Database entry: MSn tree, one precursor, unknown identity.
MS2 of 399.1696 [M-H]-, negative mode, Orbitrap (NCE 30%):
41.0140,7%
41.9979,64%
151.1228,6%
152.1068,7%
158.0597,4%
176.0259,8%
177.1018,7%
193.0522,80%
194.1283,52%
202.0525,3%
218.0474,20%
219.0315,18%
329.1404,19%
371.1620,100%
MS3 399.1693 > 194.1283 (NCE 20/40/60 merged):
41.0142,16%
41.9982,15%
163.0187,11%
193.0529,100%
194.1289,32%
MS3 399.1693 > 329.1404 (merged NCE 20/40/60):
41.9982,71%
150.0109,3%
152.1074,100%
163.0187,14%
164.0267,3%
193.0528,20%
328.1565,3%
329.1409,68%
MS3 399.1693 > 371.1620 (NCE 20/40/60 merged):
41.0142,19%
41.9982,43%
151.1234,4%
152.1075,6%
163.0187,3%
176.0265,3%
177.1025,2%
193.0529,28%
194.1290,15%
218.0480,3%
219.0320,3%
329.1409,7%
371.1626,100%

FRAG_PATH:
C20H24ClN6O- -(N2)-> C20H24ClN4O-
1. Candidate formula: C20H25ClN6O
2. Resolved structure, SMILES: O=C(CC1(Cn2cnnn2)CCCCC1)NCCc1c[nH]c2ccc(Cl)cc12
